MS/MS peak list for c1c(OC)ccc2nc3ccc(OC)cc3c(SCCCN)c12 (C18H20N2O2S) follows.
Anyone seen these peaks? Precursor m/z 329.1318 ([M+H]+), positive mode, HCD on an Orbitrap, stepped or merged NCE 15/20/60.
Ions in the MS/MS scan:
strong (>30%): 240.1025 [C15H14NO2+] 272.0748 [C15H14NO2S+] 329.1322 [C18H21N2O2S+] 229.0561 [C13H11NOS+] 197.0838 [C13H11NO+] 58.0650 [C3H8N+]
medium (5-30%): 257.0511 [C14H11NO2S+] 225.0789 [C14H11NO2+] 228.0485 [C13H10NOS+]
weak (<5%): 91.0542
